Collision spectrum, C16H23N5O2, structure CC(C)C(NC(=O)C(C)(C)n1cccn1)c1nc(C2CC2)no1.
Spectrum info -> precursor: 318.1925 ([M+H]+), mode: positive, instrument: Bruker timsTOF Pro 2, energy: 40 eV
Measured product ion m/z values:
mz:
109.077 112.112 69.045 95.086 140.108 69.034 165.103 222.161 123.093
I(rel):
1.00 0.69 0.19 0.14 0.12 0.08 0.08 0.07 0.03
CCS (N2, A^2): 175.4
